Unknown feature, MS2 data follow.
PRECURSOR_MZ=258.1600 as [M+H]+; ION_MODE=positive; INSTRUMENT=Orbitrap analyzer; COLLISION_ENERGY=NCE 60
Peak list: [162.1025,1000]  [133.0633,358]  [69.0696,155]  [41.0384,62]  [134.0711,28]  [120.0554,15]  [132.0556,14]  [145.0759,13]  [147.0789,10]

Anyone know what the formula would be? C15H19N3O. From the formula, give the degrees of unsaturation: 8. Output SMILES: CC(C(=O)N1c2ccncc2N2CCC1C2)C1CC1.
